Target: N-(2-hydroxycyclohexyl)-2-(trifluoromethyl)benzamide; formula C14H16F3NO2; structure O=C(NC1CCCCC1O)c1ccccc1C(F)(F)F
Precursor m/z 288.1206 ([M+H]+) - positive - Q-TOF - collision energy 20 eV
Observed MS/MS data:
```
81.070|2 C6H9+;
170.043|10;
173.022|100 C8H4F3O+;
190.049|10 C8H7F3NO+;
202.048|2 C9H7F3NO+;
250.105|2;
270.110|65 C14H15F3NO+;
288.121|14 C14H17F3NO2+
```
CCS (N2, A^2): 155.6
